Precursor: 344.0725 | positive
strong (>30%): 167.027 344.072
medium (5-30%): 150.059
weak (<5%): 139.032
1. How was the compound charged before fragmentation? [M+H]+
2. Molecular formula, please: C15H18ClNO4S
3. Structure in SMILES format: O=C(NC1CCS(=O)(=O)CC1)C1CCOc2ccc(Cl)cc21
4. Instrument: Bruker timsTOF Pro 2
5. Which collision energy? 20 eV
6. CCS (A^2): 177.6
